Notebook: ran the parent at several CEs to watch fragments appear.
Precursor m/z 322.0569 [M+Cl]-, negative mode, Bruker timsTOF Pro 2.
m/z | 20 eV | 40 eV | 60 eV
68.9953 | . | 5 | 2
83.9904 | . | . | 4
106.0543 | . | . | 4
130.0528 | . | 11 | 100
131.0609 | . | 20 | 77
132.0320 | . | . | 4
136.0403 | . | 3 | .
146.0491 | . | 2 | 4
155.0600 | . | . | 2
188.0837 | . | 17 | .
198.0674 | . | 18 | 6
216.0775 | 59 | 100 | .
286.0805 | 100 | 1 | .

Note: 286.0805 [C12H11F3N3O2-] is the top peak at low CE, replaced by 130.0528 [C8H6N2-] once the energy is high.
Deduce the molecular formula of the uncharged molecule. C12H12F3N3O2
Output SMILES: Cc1c(C(=O)NCC(O)C(F)(F)F)ccc2cncn12
